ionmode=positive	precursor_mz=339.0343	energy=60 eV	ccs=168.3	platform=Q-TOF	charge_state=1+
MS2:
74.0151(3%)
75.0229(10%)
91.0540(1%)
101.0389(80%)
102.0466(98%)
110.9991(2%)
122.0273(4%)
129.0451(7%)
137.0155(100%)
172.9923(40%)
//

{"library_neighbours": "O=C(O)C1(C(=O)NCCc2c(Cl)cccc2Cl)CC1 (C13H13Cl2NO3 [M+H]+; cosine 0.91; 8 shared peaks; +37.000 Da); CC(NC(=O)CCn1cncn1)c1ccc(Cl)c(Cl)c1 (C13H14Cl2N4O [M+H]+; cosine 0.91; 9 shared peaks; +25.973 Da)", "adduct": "[M+H]+", "neutral_mass": "338.0259", "formula": "C12H16Cl2N2O3S", "smiles": "CC(C(=O)NCCNS(C)(=O)=O)c1c(Cl)cccc1Cl", "name": "2-(2,6-dichlorophenyl)-N-(2-methanesulfonamidoethyl)propanamide"}
